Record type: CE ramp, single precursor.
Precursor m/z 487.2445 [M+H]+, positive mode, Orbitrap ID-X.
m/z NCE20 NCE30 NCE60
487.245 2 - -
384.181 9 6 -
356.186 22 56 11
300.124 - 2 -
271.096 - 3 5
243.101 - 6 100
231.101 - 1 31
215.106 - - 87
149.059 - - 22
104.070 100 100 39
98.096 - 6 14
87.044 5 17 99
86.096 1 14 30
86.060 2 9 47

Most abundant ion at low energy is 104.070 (C4H10NO2+); at high energy it is 243.101 (C15H15O3+).
{"formula": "C26H34N2O7", "smiles": "Cc1c(OCC(=O)NC(CC(C)C)C(=O)NCCCC(=O)O)ccc2c3c(c(=O)oc12)CCCC3", "name": "EiM07-17383"}
